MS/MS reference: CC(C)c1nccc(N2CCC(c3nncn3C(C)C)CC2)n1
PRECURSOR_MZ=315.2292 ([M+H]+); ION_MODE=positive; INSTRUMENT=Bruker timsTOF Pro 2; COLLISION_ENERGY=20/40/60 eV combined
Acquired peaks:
108.056 3 C5H6N3+
110.072 2 C5H8N3+
121.077 3 C7H9N2+
136.088 7 C7H10N3+
138.104 3 C7H12N3+
150.103 11 C8H12N3+
162.103 5 C9H12N3+
163.110 3 C9H13N3+
164.118 3 C9H14N3+
176.119 3 C10H14N3+
190.134 2 C11H16N3+
202.134 3 C12H16N3+
204.125 2
204.150 7 C12H18N3+
257.151 3 C13H17N6+
273.183 42 C14H21N6+
315.230 100 C17H27N6+
CCS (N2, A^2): 176.0
